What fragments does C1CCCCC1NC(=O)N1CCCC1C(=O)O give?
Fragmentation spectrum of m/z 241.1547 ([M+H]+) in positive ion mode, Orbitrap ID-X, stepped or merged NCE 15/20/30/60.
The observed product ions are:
(55.0540 9) <C4H7+> / (70.0648 94) <C4H8N+> / (83.0852 6) <C6H11+> / (116.0703 100) <C5H10NO2+> / (241.1547 24) <C12H21N2O3+>
